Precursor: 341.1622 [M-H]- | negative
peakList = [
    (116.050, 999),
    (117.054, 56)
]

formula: C18H22N4O3
precursor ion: C18H21N4O3-
smiles: c1ccccc1-n1nc(C(=O)N2CCCCC2CCN)cc1C(=O)O
instrument: Bruker timsTOF Pro 2
collision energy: 40 eV
ccs: 275.3
